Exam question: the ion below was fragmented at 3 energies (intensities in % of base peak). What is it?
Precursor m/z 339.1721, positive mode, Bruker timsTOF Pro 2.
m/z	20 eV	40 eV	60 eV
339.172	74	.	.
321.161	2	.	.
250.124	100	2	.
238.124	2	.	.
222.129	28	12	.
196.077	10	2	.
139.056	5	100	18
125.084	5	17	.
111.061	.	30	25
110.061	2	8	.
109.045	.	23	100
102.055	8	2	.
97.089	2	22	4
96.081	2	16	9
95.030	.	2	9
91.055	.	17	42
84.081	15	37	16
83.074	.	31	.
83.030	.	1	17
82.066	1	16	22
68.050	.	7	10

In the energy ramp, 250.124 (C14H17FNO2+) starts as the base peak and 109.045 (C7H6F+) ends as it.
Question: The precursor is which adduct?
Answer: [M+H]+
Question: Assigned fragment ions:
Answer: 250.124 C14H17FNO2+, 222.129 C13H17FNO+, 196.077 C10H11FNO2+, 139.056 C8H8FO+, 125.084 C7H11NO+, 111.061 C7H8F+, 109.045 C7H6F+, 97.089 C6H11N+
Question: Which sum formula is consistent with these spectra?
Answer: C17H23FN2O4
Question: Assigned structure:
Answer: Cc1ccc(F)c(OCC(=O)N2CCC(N(C)CC(=O)O)CC2)c1
Question: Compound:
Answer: 2-({1-[2-(2-fluoro-5-methylphenoxy)acetyl]piperidin-4-yl}(methyl)amino)acetic acid
